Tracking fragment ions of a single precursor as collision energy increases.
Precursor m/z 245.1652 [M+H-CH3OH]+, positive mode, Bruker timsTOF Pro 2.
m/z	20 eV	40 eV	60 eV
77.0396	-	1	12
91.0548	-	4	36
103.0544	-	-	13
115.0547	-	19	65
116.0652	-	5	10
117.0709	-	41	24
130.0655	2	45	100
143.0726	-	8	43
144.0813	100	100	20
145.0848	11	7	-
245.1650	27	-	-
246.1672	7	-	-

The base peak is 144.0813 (C10H10N+) when the collision energy is low and 130.0655 (C9H8N+) when it is high.
FORMULA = C16H24N2O2
SMILES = CCN(CC)C(=O)CN1CC(OC)Cc2ccccc21
